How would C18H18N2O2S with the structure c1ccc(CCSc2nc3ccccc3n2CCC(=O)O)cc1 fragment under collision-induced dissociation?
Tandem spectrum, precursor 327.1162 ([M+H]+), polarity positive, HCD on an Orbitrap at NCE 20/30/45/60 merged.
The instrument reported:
above 30% of base peak: m/z 105.070 [C8H9+],327.116 [C18H19N2O2S+]
5-30%: m/z 79.054 [C6H7+],103.054 [C8H7+],151.032 [C7H7N2S+]
below 5%: m/z 95.049,205.043 [C10H9N2OS+],223.054 [C10H11N2O2S+]
